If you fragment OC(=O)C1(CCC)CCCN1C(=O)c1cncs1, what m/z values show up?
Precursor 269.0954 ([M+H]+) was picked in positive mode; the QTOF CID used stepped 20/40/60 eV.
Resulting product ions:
large (> 30 %): 112.113, 269.096
medium (5–30 %): 82.066, 83.074, 83.991, 86.007, 111.986, 156.103, 223.090, 241.101
small (≤ 5 %): 113.097, 154.033
Ion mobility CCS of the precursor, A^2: 162.3
